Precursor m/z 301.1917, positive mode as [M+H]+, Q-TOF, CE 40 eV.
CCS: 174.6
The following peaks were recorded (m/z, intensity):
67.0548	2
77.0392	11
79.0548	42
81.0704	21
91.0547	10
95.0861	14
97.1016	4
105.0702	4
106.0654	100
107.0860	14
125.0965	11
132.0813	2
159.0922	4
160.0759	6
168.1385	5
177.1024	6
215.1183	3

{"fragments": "125.0965 C8H13O+; 107.0860 C8H11+; 106.0654 C7H8N+; 95.0861 C7H11+; 91.0547 C7H7+; 81.0704 C6H9+; 79.0548 C6H7+; 77.0392 C6H5+", "formula": "C18H24N2O2", "rdbe": "8", "groups": "lactam, secondary amine, benzene ring", "smiles": "O1CCC2C(NC3CCN(c4ccccc4)C3=O)CCCC12", "name": "3-[(octahydro-1-benzofuran-4-yl)amino]-1-phenylpyrrolidin-2-one"}
